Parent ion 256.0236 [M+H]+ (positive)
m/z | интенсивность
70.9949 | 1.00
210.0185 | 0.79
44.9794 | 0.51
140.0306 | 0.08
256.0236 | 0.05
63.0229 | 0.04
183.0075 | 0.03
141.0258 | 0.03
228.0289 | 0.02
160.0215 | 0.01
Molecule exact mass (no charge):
255.0166
Which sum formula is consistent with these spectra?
C11H7F2NO2S
Substructures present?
carboxylic acid, benzene ring, thiazole, aryl fluoride
Proposed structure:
O=C(O)Cc1csc(-c2ccc(F)c(F)c2)n1
Which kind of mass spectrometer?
Orbitrap ID-X, MSn scans merged into one pseudo-MS2
Collision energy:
NCE 20/30/40/60 merged
